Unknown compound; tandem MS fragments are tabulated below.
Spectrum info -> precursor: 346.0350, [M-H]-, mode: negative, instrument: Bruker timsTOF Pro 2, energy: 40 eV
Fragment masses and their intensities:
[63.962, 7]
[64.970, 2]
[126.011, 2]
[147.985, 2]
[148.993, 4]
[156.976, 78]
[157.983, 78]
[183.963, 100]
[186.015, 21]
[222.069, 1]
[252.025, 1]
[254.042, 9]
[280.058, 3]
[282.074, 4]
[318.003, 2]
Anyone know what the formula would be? C14H18ClNO3S2
Resolved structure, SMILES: CCSc1ccc(Cl)cc1NC(=O)CC1CCS(=O)(=O)C1
